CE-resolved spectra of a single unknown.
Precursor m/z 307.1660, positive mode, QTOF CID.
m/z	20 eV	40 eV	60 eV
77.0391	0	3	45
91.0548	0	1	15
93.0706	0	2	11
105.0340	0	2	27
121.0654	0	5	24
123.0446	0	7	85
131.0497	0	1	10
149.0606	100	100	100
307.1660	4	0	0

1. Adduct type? [M+H]+
2. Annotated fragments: 149.0606 C9H9O2+; 123.0446 C7H7O2+; 121.0654 C8H9O+; 105.0340 C7H5O+; 93.0706 C7H9+; 91.0548 C7H7+; 77.0391 C6H5+
3. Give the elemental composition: C16H22N2O4
4. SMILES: COCC1(C(N)=O)CCCN1Cc1ccc2c(c1)OCCO2
